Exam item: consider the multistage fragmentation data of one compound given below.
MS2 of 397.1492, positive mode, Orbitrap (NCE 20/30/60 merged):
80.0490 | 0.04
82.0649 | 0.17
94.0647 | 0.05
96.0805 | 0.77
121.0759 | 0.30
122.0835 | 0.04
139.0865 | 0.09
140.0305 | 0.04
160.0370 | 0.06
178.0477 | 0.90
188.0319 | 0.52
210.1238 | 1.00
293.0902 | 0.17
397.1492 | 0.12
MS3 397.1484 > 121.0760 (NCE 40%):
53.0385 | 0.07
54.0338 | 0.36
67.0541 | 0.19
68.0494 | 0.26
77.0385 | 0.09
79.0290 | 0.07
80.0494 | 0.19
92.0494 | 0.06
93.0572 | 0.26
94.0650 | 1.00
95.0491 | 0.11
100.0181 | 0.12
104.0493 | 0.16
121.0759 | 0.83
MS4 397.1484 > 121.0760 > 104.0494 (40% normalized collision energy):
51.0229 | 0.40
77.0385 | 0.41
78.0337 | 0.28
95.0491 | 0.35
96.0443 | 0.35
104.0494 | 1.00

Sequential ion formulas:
C18H20F3N4O3+ -(C11H11F3N2O3)-> C7H9N2+ -(H3N)-> C7H6N+
Determine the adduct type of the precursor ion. [M+H]+
Molecular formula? C18H19F3N4O3
SMILES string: c1cc(C(F)(F)F)cc(CC(=O)N2CCC3CCC32c2nnc(COC)o2)n1
